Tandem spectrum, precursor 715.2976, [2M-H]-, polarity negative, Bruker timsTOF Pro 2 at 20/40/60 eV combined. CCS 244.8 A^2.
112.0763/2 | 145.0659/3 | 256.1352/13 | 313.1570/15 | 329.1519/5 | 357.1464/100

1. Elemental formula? C19H22N2O5
2. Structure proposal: CNC(=O)C1CCC(C(=O)O)N(C(=O)c2coc3cc(C)c(C)cc23)C1
3. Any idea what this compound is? (2S,5S)-1-(5,6-dimethyl-1-benzofuran-3-carbonyl)-5-(methylcarbamoyl)piperidine-2-carboxylic acid
